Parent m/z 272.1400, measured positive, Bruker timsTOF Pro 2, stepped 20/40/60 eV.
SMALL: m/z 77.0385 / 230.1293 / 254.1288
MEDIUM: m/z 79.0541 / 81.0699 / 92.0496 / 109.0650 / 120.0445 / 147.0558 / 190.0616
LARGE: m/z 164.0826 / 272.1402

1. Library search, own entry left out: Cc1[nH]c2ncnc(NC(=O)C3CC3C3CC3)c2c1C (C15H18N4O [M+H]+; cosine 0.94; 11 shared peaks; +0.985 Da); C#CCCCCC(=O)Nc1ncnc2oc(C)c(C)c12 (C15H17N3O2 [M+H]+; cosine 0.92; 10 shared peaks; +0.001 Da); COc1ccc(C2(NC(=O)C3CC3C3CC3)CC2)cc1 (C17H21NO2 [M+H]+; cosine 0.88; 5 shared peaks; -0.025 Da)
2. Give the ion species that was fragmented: [M+H]+
3. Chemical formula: C15H17N3O2
4. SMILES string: Cc1oc2ncnc(NC(=O)C3CC3C3CC3)c2c1C
